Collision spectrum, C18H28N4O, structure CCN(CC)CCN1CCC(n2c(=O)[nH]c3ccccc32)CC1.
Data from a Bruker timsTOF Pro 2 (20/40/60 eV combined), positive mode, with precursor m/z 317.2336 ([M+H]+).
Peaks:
72.081   3 C4H10N+ / 100.113   67 C6H14N+ / 110.097   6 C7H12N+ / 130.066   5 / 131.071   4 / 135.056   2 C7H7N2O+
145.078   5 C9H9N2+ / 173.072   32 C10H9N2O+ / 187.088   11 C11H11N2O+ / 201.103   24 C12H13N2O+ / 244.145   100 C14H18N3O+ / 317.235   70 C18H29N4O+
